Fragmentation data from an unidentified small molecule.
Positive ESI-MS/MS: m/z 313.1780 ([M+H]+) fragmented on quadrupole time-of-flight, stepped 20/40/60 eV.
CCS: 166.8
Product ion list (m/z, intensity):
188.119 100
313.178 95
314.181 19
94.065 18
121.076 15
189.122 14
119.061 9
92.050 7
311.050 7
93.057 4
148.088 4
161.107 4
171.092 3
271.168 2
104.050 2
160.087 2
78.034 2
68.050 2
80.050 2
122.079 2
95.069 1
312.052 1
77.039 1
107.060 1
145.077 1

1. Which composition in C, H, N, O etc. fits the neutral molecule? C16H20N6O
2. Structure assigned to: N-{1-[1-(2-cyclopropylpyrimidin-4-yl)pyrrolidin-3-yl]-1H-pyrazol-3-yl}acetamide
3. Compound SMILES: CC(=O)Nc1ccn(C2CCN(c3ccnc(C4CC4)n3)C2)n1
